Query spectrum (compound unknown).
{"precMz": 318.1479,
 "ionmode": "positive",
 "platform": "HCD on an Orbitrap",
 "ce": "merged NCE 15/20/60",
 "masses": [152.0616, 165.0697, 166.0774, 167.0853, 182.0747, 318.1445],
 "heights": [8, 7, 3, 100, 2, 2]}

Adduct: [M+H]+
Formula: C21H19NO2
Smiles: c1(-c2ccc(CNCc3ccc(C(=O)O)cc3)cc2)ccccc1
Name: 4-{[([1,1'-biphenyl]-4-ylmethyl)amino]methyl}benzoic acid
